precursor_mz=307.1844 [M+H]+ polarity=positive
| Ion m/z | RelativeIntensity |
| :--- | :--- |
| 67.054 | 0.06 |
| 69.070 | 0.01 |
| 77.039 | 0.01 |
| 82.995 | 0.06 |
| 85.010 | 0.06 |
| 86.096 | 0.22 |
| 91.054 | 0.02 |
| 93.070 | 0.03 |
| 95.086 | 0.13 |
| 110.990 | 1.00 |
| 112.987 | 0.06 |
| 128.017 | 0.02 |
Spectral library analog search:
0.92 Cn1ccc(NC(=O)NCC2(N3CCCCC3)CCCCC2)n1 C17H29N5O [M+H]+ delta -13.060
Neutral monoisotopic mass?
306.1766
Assigned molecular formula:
C17H26N2OS
Ion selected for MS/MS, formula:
C17H27N2OS+
Which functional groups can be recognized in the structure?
amide; tertiary amine; piperidine; thiophene
Translate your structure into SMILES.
O=C(NCC1(N2CCCCC2)CCCCC1)c1cccs1
Instrument:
Bruker timsTOF Pro 2
Energy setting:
60 eV
Collision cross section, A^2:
171.9
